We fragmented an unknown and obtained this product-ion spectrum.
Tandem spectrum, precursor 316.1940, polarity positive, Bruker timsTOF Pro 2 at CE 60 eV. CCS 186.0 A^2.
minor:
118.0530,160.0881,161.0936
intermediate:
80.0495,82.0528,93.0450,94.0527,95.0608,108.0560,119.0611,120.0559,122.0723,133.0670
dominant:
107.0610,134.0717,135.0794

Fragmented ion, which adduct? [M+H]+. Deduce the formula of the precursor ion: C17H23FN5+. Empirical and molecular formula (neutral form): C17H22FN5. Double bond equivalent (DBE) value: 9. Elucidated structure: Cc1ccc(F)c(NCc2cnc(N3CCN(C)CC3)nc2)c1.
